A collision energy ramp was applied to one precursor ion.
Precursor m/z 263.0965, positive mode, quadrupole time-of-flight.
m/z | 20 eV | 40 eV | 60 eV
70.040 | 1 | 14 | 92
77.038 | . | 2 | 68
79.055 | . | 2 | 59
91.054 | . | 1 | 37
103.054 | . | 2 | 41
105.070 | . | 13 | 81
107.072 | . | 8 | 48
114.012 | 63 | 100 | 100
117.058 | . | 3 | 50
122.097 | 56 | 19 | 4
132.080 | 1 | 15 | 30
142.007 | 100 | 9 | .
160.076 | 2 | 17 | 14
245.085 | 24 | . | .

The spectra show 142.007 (C4H4N3OS+) as the strongest signal at low energy, with 114.012 (C3H4N3S+) taking its place at high energy.
Q: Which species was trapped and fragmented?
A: [M+H]+
Q: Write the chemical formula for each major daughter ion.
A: 245.085 C12H13N4S+, 160.076 C10H10NO+, 142.007 C4H4N3OS+, 132.080 C9H10N+, 122.097 C8H12N+, 117.058 C8H7N+, 114.012 C3H4N3S+, 107.072 C7H9N+
Q: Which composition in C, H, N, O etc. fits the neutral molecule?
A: C12H14N4OS
Q: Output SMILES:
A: Cc1ccc(C)c(NC(=O)CSc2nnc[nH]2)c1
